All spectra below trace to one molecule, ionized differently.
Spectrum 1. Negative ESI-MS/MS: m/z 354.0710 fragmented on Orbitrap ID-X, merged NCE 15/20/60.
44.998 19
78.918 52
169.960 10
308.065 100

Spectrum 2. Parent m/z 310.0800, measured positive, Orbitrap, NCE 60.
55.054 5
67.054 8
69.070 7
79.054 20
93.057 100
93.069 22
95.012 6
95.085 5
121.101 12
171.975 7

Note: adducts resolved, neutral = 309.0728 from 354.0710 as [M+HCOO]-, 309.0727 from 310.0800 as [M+H]+.
- Elemental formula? C15H20BrNO
- For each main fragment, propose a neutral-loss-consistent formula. from the [M+H]+ precursor, 121.101 C9H13+, 93.069 C7H9+, 93.057 C6H7N+, 79.054 C6H7+, 67.054 C5H7+
- Which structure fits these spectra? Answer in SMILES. O=C(CCC1CCCCC1)Nc1cccc(Br)c1
